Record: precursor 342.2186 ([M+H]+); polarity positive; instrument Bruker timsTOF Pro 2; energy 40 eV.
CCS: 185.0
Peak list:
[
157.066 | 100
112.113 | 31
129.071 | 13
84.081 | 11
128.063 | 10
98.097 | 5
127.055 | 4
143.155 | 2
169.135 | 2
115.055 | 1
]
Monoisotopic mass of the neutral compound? 341.2103
Precursor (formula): C20H28N3O2+
Assigned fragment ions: 157.066 C11H9O+; 129.071 C10H9+; 112.113 C7H14N+
Propose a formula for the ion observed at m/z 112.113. C7H14N+
Assigned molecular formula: C20H27N3O2
Candidate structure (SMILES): C(N(C)C(=O)NC(c1ccccc1)c1ccco1)C1(N(C)C)CCC1
Title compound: 3-{[1-(dimethylamino)cyclobutyl]methyl}-1-[(furan-2-yl)(phenyl)methyl]-3-methylurea
